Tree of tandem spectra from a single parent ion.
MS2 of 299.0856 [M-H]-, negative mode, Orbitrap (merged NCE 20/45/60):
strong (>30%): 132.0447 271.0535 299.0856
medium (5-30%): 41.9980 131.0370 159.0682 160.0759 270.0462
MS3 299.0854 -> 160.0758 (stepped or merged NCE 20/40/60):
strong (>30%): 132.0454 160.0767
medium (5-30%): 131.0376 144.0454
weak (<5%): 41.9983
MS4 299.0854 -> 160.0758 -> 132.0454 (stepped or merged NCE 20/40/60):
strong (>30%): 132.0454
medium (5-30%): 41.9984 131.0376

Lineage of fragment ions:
C16H15N2O2S- -(C6H5NOS)-> C10H10NO- -(C2H4)-> C8H6NO-
FORMULA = C16H16N2O2S
NAME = 1-ETHYL-2-OXO-N-[(THIOPHEN-2-YL)METHYL]-2,3-DIHYDRO-1H-INDOLE-5-CARBOXAMIDE
SMILES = CCN1C(=O)Cc2cc(C(=O)NCc3cccs3)ccc21
